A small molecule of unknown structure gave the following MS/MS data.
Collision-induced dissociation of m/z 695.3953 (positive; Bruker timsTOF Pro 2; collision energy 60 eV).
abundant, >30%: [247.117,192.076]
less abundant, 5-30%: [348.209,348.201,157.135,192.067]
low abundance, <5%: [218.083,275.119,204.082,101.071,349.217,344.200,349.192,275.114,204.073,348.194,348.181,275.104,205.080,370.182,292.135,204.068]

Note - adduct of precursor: [2M+H]+. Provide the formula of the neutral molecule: C15H24F3N5O. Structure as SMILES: CC(NCc1nnc2n1CC(C(F)(F)F)CC2)C(=O)NC(C)(C)C.
